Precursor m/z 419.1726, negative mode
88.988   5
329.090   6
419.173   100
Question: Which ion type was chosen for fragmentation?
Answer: [M-H]-
Question: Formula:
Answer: C23H24N4O4
Question: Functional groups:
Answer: amide; benzene ring; morpholine; pyrazole
Question: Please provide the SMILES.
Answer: O=C(Cn1cc(-c2ccccc2)c(N2CCOCC2)n1)Nc1ccc2c(c1)OCCO2
Question: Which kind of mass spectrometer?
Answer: Orbitrap ID-X
Question: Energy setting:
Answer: 20% (normalized)
